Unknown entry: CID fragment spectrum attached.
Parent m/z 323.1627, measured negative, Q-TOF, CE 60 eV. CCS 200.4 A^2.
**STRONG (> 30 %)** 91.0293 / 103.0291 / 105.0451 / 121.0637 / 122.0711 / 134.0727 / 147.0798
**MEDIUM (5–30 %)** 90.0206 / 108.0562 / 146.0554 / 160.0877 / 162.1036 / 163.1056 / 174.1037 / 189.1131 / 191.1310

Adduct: [M-H]-
Formula: C17H20N6O
Groups: amide, nitrile, piperidine
Smiles: Cn1cc(C#N)cc1C(=O)N1CCCC(c2n[nH]c(C3CC3)n2)C1
Name: 5-[3-(5-cyclopropyl-1H-1,2,4-triazol-3-yl)piperidine-1-carbonyl]-1-methyl-1H-pyrrole-3-carbonitrile
